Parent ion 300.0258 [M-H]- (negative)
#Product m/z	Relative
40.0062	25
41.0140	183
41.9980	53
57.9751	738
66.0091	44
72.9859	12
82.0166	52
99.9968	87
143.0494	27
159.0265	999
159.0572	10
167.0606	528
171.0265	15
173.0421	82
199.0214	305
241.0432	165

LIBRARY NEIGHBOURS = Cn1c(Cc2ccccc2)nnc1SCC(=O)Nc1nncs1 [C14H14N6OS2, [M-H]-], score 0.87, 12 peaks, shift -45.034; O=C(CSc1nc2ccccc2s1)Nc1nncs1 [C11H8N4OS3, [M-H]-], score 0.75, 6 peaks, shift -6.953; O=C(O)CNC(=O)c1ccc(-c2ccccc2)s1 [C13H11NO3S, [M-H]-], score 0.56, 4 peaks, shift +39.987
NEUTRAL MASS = 301.0344
CANDIDATE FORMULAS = C9H11F4N3S2 (+0.1 ppm), C6H10ClF2N7OS (+2.2 ppm), C12H13FNO3PS (-2.3 ppm), C8H7F4N3O5 (+3.0 ppm), C14H11N3OS2 (-4.2 ppm); 28 CHNOPSFCl formulas within 5 ppm
FORMULA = C14H11N3OS2
FRAGMENTS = 199.0214 C12H7OS-; 159.0265 C10H7S-; 57.9751 CNS-
DIAGNOSTIC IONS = 41.9980 = cyanate
RDBE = 11
GROUPS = amide, thioether, benzene ring
SMILES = c1c(SCC(=O)Nc2nncs2)ccc2ccccc12
INSTRUMENT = Orbitrap ID-X
COLLISION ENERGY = NCE 60
